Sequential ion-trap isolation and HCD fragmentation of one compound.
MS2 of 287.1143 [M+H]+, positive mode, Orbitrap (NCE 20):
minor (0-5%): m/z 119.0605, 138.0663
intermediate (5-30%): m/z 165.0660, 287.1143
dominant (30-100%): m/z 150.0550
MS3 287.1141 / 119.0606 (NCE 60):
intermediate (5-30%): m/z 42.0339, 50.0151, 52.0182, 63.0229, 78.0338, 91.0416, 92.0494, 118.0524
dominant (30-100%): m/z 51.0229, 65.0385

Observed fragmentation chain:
C14H15N4O3+, minus C7H8N2O3 gives C7H7N2+
Identify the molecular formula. C14H14N4O3. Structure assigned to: Pyridoxal isonicotinoyl hydrazone. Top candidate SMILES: Cc1ncc(CO)c(C=NNC(=O)c2ccncc2)c1O.
